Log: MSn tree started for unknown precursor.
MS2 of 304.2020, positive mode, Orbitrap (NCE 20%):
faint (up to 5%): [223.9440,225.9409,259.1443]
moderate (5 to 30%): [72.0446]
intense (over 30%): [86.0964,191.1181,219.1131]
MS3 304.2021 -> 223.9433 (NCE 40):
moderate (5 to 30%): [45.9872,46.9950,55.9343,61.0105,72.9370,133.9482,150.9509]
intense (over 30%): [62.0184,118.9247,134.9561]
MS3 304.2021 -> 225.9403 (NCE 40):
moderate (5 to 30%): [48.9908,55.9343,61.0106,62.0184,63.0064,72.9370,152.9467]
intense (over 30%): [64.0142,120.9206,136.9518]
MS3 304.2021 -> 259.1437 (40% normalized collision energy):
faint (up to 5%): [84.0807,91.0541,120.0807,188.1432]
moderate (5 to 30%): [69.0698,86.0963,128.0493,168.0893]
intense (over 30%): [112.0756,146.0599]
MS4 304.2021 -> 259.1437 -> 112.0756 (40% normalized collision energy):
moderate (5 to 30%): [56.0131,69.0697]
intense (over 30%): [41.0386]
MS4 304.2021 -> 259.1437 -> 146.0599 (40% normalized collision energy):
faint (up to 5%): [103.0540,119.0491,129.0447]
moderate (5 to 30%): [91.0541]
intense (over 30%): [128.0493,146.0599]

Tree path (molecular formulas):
C17H26N3O2+ -(C2H7N)-> C15H19N2O2+ -(C9H9NO)-> C6H10NO+
C17H26N3O2+ -(C2H7N)-> C15H19N2O2+ -(C6H11NO)-> C9H8NO+
{"adduct": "[M+H]+", "formula": "C17H25N3O2", "smiles": "CN(C)C(=O)NC(Cc1ccccc1)C(=O)N1CCCCC1"}
